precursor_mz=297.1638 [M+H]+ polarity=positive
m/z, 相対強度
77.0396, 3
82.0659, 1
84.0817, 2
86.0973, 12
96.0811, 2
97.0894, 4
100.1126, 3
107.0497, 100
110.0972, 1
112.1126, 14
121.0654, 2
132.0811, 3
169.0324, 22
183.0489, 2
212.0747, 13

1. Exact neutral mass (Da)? 296.1558
2. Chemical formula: C15H24N2O2S
3. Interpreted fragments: 212.0747 C10H14NO2S+; 169.0324 C8H9O2S+; 112.1126 C7H14N+; 97.0894 C6H11N+; 86.0973 C5H12N+
4. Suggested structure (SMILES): CN1CCN(Cc2ccc(S(C)(=O)=O)cc2)C(C)(C)C1
5. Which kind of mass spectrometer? Bruker timsTOF Pro 2
6. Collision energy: 40 eV
7. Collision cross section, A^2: 175.6
